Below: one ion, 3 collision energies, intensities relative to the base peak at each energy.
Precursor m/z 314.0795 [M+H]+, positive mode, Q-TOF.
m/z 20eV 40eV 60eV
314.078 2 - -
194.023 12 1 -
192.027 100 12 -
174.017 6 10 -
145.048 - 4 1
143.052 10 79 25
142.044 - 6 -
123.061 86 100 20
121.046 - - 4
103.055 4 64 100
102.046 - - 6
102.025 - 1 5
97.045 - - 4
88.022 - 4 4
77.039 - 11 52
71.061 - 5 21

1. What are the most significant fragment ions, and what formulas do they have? 192.027 C5H10N3OS2+, 123.061 C8H8F+, 77.039 C6H5+
2. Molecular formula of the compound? C13H16FN3OS2
3. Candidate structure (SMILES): CC(c1ccccc1F)S(=O)Cc1nsc(N(C)C)n1
